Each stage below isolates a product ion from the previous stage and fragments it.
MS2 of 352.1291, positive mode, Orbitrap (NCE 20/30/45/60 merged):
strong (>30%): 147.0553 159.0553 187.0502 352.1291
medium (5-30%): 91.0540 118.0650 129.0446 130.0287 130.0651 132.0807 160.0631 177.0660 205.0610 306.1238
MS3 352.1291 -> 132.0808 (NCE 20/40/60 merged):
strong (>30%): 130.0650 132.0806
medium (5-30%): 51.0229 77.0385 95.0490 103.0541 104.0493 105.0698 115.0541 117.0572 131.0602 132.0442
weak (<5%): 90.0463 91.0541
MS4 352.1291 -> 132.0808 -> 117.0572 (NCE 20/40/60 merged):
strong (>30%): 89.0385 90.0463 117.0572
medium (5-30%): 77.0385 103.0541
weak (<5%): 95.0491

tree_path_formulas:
C19H18N3O4+ -(C10H8N2O4)-> C9H10N+ -(CH3)-> C8H7N+
- Which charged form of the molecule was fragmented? [M+H]+
- what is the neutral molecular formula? C19H17N3O4
- Proposed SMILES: c1cccc2ncn(CC(=O)NC(Cc3ccccc3)C(=O)O)c(=O)c12
